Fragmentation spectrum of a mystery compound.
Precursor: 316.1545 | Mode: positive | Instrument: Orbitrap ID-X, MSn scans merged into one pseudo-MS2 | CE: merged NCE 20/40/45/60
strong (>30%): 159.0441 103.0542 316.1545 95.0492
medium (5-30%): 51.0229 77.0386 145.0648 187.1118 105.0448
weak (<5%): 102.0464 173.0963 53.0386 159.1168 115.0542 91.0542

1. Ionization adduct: [M+H]+
2. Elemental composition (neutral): C18H21NO4
3. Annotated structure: Cc1cccc2oc(C(=O)N3CC(C)(C)OC4COCC43)cc12
4. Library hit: rac-(4aR,7aS)-2,2-dimethyl-4-(4-methyl-1-benzofuran-2-carbonyl)-hexahydro-2H-furo[3,4-b][1,4]oxazine
